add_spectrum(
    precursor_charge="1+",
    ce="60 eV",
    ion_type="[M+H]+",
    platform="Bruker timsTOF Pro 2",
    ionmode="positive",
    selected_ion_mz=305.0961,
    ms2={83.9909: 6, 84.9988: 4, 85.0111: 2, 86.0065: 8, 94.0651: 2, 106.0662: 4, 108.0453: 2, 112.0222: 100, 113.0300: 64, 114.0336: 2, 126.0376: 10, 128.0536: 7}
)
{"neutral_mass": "304.0882", "formula": "C15H16N2O3S", "groups": "carboxylic acid, amide, benzene ring, thiazole", "smiles": "CC(C)c1ncc(C(=O)Nc2ccc(CC(=O)O)cc2)s1"}
